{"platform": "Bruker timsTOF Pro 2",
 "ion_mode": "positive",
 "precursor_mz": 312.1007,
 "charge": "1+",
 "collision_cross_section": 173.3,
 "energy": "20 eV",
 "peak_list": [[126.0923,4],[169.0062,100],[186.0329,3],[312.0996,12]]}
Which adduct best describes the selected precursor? [M+H]+. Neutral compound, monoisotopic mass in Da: 311.0924. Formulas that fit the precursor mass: C11H11F2N7O2 (-2.6 ppm), C15H18ClNO4 (+3.2 ppm), C17H9N7 (+4.8 ppm); 51 CHNOPSFCl formulas within 10 ppm. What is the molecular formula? C15H18ClNO4. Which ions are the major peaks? 169.0062 C8H6ClO2+, 126.0923 C7H12NO+. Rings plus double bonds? 7. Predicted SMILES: COc1cc(C(=O)NC2CCC(C(=O)O)CC2)ccc1Cl.
